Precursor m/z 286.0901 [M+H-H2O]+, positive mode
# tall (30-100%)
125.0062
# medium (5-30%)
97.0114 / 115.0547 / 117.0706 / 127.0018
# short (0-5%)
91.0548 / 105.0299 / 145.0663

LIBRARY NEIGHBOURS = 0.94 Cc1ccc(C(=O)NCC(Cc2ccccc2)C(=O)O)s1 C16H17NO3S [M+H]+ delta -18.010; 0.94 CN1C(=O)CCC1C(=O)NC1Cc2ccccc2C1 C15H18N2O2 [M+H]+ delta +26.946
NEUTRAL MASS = 303.0929
CANDIDATE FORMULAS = C16H17NO3S (+1.6 ppm), C12H16F2N3O2P (-4.7 ppm), C12H17NO8 (-6.7 ppm), C8H22ClN5OS2 (-6.7 ppm); 45 CHNOPSFCl formulas within 10 ppm
FORMULA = C16H17NO3S
FRAGMENTS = 125.0062 C6H5OS+; 117.0706 C9H9+; 115.0547 C9H7+; 97.0114 C5H5S+; 91.0548 C7H7+
DIAGNOSTIC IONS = 91.0548 = benzyl/tropylium
SMILES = Cc1ccsc1C(=O)NCC(Cc1ccccc1)C(=O)O
NAME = 2-benzyl-3-[(3-methylthiophen-2-yl)formamido]propanoic acid
INSTRUMENT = Bruker timsTOF Pro 2
COLLISION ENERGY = 40 eV
CCS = 159.3
